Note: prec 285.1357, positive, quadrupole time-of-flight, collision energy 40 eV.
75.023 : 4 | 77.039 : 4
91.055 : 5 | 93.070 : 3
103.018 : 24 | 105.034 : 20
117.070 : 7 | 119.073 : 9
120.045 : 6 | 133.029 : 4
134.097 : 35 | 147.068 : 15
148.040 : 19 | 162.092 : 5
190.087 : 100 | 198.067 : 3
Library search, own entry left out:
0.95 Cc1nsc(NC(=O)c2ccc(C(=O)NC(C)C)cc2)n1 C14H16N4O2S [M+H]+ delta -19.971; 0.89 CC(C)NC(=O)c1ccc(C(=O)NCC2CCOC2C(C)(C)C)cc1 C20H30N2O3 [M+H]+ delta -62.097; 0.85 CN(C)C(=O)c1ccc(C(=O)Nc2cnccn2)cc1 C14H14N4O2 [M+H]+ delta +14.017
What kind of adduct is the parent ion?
[M+H]+
Formulas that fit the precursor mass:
C15H16N4O2 (+3.9 ppm), C9H18F2N4O4 (-4.2 ppm), C12H26ClO3P (-8.4 ppm); 27 CHNOPSFCl formulas within 10 ppm
Give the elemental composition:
C15H16N4O2
Main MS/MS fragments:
190.087 C11H12NO2+; 134.097 C9H12N+; 103.018 C7H3O+
What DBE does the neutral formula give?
10
Structure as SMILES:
C(=O)(Nc1cnccn1)c1ccc(C(=O)NC(C)C)cc1
